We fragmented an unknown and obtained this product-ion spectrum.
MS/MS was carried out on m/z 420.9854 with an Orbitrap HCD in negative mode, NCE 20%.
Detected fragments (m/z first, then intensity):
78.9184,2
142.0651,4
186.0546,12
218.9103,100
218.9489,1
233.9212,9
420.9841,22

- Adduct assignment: [M-H]-
- Which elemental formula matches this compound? C17H15BrN2O4S
- What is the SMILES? c1ccc2c(CC(NS(=O)(=O)c3ccc(Br)cc3)C(=O)O)c[nH]c2c1
